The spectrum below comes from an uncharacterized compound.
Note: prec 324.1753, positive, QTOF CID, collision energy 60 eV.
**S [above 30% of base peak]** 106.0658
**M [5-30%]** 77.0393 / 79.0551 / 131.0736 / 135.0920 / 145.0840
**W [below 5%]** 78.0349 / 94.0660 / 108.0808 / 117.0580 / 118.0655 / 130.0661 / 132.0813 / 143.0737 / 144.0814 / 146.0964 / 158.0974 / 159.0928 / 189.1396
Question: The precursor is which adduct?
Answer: [M+H]+
Question: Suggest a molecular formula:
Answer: C16H25N3O2S
Question: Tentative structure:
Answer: Cc1cccnc1CN1CCC(N2CCS(=O)(=O)CC2)CC1
